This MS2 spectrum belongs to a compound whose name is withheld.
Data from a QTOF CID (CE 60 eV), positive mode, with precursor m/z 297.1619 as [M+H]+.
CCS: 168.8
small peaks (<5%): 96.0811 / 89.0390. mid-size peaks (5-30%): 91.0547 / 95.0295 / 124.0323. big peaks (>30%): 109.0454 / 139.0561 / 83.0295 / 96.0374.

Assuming [M+H]+, what neutral mass results? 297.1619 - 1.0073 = 296.1546 Da.
Filtering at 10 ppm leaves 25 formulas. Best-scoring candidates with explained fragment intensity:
C12H22F2N2O4 -0.5 ppm, 61%
C15H21FN2O3 +3.4 ppm, 100%
C13H18F2N6 -5.0 ppm, 75%
C8H18F2N8O2 +8.6 ppm, 88%
C10H19F3N6O -8.8 ppm, 63%
Taking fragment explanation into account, C15H21FN2O3 ranks highest (+3.4 ppm; RDBE 6).
Key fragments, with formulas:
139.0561 C8H8FO+, loss of C7H14N2O2
124.0323 C7H5FO+, loss of C8H17N2O2
109.0454 C7H6F+, loss of C8H16N2O3; fluorobenzyl
96.0374 C6H5F+, loss of C9H17N2O3
95.0295 C6H4F+, loss of C9H18N2O3
91.0547 C7H7+, loss of C8H15FN2O3; benzyl/tropylium
83.0295 C5H4F+, loss of C10H18N2O3
Candidate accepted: O(C)c1cc(F)cc(CN2CCCC(O)(CC(N)=O)C2)c1, C15H21FN2O3.
Stereoisomers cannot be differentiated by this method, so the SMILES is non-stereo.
